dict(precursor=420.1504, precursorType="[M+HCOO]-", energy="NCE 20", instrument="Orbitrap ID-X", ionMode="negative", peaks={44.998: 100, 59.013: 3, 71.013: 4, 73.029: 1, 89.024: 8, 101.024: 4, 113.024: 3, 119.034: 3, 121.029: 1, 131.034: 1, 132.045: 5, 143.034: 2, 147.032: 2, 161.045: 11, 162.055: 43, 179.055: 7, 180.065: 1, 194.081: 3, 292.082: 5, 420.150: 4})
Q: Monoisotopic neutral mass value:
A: 375.1529
Q: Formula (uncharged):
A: C16H25NO9
Q: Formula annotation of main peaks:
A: 292.082 C14H14NO6-, 179.055 C6H11O6-, 162.055 C9H8NO2-, 161.045 C6H9O5-, 132.045 C8H6NO-, 101.024 C4H5O3-, 89.024 C3H5O3-, 44.998 CHO2-
Q: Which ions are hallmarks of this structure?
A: 59.013 = acetate or sugar cross-ring ion
Q: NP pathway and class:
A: Amino acids and Peptides / Amino acid glycosides
Q: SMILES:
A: COC1CC(OC2OC(CO)C(O)C(O)C2O)C(=CC#N)C(O)C1OC
Q: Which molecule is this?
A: Simmondsin
Q: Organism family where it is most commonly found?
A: Simmondsiaceae
